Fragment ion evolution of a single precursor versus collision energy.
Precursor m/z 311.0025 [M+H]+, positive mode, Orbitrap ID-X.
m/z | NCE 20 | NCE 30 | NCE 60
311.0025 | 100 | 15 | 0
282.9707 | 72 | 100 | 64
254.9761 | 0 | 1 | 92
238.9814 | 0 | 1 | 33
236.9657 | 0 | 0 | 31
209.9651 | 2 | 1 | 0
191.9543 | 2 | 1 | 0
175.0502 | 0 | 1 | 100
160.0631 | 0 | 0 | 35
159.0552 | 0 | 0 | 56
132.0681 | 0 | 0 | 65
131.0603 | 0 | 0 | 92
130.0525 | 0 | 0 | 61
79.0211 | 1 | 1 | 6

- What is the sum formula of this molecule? C12H11BrN2O3
- Proposed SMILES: CCOC(=O)c1cnc2ccc(OC)nc2c1Br
